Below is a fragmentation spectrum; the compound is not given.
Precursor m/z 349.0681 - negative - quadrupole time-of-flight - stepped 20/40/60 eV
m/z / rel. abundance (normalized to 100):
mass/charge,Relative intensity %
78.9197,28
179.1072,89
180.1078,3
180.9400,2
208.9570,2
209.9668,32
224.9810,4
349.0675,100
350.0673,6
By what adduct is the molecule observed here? [M-H]-. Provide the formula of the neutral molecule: C15H19BrN4O. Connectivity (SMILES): Brc1cncc(CNc2nnc(CC3CCCCC3)o2)c1.
